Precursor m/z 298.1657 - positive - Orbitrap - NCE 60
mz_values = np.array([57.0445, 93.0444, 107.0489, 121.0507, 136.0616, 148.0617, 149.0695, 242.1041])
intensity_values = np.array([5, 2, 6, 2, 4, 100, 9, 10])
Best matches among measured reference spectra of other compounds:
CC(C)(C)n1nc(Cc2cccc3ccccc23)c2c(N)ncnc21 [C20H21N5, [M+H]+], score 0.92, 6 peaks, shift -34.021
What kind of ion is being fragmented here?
[M+H]+
Formula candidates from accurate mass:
C16H19N5O (-1.8 ppm), C11H19F4N5 (+2.6 ppm), C13H25F2NO2S (+3.4 ppm), C13H28FNOS2 (-4.1 ppm); 9 CHNOPSFCl formulas within 5 ppm
Elemental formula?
C16H19N5O
Identify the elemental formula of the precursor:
C16H20N5O+
Neutral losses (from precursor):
C4H8 (butene) to 242.1041
Deduced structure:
CC(C)(C)n1nc(Cc2ccccc2O)c2c(N)ncnc21
Molecule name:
2OH-BNPP1
